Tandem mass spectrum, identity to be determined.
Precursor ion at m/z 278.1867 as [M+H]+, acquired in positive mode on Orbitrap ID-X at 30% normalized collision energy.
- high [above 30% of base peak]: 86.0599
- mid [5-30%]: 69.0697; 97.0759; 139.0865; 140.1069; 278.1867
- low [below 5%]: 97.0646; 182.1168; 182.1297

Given [M+H]+, one obtains M = 278.1867 - 1.0073 = 277.1794 Da.
Candidates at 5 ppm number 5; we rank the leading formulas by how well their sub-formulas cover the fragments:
C15H23N3O2 +1.4 ppm, 100%
C12H24FN3O3 -2.7 ppm, 95%
C13H28NO3P -4.5 ppm, 91%
C10H24ClN7 +4.5 ppm, 18%
C8H23N9S -1.0 ppm, 17%
The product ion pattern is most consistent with C15H23N3O2 (mass error +1.4 ppm, RDBE 6).
MS2 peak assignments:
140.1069 C8H14NO+, loss of C7H10N2O
139.0865 C7H11N2O+, loss of C8H13NO
97.0759 C5H9N2+, loss of C10H15NO2
97.0646 C6H9O+, loss of C9H15N3O
86.0599 C4H8NO+, loss of C11H16N2O
69.0697 C5H9+, loss of C10H15N3O2
Fragment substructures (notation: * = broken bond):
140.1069 *CCN(*)C(=O)C1CCCC1
139.0865 *OCC(*)c1c(C)n[nH]c1C
97.0759 *c1c(C)n[nH]c1C
97.0646 *C(=O)C1CCCC1
Identified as Cc1n[nH]c(C)c1C1COCCN1C(=O)C1CCCC1 (molecular formula C15H23N3O2).
